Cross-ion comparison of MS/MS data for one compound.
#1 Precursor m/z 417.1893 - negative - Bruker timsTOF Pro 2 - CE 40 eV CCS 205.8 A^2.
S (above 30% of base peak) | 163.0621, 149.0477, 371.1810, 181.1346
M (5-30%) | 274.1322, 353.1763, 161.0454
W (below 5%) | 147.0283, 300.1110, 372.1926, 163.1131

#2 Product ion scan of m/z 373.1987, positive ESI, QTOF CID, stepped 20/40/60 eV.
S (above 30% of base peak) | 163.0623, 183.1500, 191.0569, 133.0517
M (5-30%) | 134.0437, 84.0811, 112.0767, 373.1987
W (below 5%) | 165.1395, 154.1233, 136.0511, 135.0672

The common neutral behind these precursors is 372.1911 from 417.1893 as [M+HCOO]-; 372.1914 from 373.1987 as [M+H]+.
{"formula": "C18H24N6O3", "fragments": "from the [M+H]+ precursor, 191.0569 C8H7N4O2+; 183.1500 C10H19N2O+; 163.0623 C7H7N4O+; 133.0517 C6H5N4+; 84.0811 C5H10N+", "smiles": "Cn1ncc2c(=O)n(CC(=O)N3CCCC(C(=O)NCC4CC4)C3)cnc21"}
